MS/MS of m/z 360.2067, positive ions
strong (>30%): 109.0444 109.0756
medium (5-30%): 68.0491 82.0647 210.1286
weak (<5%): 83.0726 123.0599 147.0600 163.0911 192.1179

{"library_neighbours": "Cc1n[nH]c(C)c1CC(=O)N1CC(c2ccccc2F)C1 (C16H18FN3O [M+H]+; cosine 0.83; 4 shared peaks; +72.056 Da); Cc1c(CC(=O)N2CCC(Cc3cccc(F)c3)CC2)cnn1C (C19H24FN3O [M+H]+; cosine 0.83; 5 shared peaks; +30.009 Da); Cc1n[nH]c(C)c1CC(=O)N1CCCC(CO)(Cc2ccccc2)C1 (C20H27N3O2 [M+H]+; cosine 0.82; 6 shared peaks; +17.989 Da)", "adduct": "[M+H]+", "neutral_mass": "359.2009", "candidate_formulas": "C15H29N5O3S (+0.9 ppm), C17H30ClF4N (-2.4 ppm), C12H27F2N5O5 (+3.9 ppm), C20H26FN3O2 (-4.1 ppm); 18 CHNOPSFCl formulas within 5 ppm", "formula": "C20H26FN3O2", "fragments": "210.1286 C12H17FNO+, 109.0756 C6H9N2+, 109.0444 C7H6F+, 82.0647 C5H8N+, 68.0491 C4H6N+", "smiles": "c1cc(F)ccc1CC1(CO)CCN(C(=O)CCc2c(C)n[nH]c2C)C1", "instrument": "Orbitrap ID-X", "collision_energy": "60% (normalized)"}
